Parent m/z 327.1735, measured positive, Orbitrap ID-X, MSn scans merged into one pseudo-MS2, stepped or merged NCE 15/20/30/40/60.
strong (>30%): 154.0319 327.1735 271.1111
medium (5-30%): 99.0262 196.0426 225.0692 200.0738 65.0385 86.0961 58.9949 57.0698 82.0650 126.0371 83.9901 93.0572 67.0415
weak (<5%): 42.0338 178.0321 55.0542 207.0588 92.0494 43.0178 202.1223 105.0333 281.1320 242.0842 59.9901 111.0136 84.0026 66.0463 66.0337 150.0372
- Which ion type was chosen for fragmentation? [M+H]+
- Neutral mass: 326.1664
- Best-fit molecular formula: C16H26N2O3S
- Which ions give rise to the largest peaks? 271.1111 C12H19N2O3S+; 196.0426 C9H10NO2S+; 154.0319 C7H8NOS+
- Are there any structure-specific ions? 57.0698 = butyl cation
- Translate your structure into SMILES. CCOC(=O)c1cc(CC)sc1NC(=O)CCNC(C)(C)C
